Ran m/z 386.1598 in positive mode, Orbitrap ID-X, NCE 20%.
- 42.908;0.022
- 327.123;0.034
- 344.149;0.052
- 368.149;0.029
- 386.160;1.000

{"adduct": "[M+H]+", "neutral_mass": "385.1525", "candidate_formulas": "C21H23NO6 (0.0 ppm), C9H21ClF5N9 (-0.9 ppm), C16H30Cl2FN3S (+1.0 ppm), C22H27NOS2 (-2.3 ppm), C14H20F5N5O2 (-3.1 ppm); 44 CHNOPSFCl formulas within 5 ppm", "formula": "C21H23NO6", "fragments": "344.149 C19H22NO5+; 327.123 C19H19O5+", "neutral_losses": "C2H2O (ketene) to 344.149", "class": "Hydrocarbon derivatives / Tropones", "np_class": "Alkaloids / Tyrosine alkaloids", "smiles": "COc1c(O)cc2c(c1OC)-c1ccc(OC)c(=O)cc1C(NC(C)=O)CC2", "name": "3-Desmethylcolchicine", "main_family": "Colchicaceae"}
